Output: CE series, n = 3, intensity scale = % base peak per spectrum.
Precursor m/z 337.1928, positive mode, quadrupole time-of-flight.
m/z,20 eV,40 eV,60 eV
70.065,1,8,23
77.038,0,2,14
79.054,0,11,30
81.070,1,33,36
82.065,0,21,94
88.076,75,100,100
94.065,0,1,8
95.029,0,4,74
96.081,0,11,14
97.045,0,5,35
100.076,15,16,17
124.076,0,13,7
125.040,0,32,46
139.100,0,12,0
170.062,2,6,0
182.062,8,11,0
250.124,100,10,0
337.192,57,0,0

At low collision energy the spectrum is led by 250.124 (C14H17FNO2+); at high energy, 88.076 (C4H10NO+) takes over.
Adduct	[M+H]+
Formula	C18H25FN2O3
Smiles	CC1(N2CCOCC2)CCN(C(=O)COc2cccc(F)c2)CC1
